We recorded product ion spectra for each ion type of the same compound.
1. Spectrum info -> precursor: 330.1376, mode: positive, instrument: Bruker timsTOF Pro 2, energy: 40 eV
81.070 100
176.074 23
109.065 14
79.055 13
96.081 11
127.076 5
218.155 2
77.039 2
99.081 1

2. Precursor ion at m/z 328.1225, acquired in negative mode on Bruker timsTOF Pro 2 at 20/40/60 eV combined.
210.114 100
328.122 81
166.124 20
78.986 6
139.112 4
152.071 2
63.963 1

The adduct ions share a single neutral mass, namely 329.1303 from 330.1376 as [M+H]+; 329.1298 from 328.1225 as [M-H]-.
Question: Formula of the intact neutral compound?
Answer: C15H23NO5S
Question: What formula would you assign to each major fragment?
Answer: from the [M-H]- precursor, 210.114 C11H16NO3-; 166.124 C10H16NO-; 78.986 CH3O2S-
Question: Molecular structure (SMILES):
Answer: C=CCN(C(=O)C1CCC(C(=O)O)CC1)C1CCS(=O)(=O)C1
